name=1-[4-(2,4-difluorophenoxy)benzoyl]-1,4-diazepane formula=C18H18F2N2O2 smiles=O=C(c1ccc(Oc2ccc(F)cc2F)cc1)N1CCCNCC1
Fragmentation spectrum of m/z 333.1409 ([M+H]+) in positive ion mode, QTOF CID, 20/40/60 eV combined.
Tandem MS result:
30-100%: m/z 177.052, 233.042
5-30%: m/z 151.036, 333.141
0-5%: m/z 157.046, 290.100
